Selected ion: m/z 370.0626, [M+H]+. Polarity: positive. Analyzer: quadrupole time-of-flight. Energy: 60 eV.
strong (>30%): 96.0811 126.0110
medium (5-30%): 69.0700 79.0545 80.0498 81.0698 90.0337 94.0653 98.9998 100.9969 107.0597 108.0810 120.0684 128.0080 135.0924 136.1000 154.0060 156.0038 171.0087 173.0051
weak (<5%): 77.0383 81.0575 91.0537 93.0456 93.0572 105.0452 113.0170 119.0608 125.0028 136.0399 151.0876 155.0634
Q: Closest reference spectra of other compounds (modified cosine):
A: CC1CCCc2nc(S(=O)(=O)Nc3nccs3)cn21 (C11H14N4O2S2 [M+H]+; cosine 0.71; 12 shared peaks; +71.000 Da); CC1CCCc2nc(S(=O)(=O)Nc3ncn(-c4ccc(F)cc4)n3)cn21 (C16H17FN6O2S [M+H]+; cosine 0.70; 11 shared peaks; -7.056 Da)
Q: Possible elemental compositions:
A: C14H13F5NO3P (0.0 ppm), C15H16ClN3O4S (+0.9 ppm), C14H8FN9OS (-0.9 ppm), C18H12ClF4NO (+2.6 ppm), C19H8ClN7 (+6.4 ppm); 152 CHNOPSFCl formulas within 10 ppm
Q: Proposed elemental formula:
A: C15H16ClN3O4S
Q: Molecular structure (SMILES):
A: n12cc(S(=O)(=O)Nc3ccc(Cl)c(C(=O)O)c3)nc1CCCC2C
Q: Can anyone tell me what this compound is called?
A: 2-chloro-5-{5-methyl-5H,6H,7H,8H-imidazo[1,2-a]pyridine-2-sulfonamido}benzoic acid
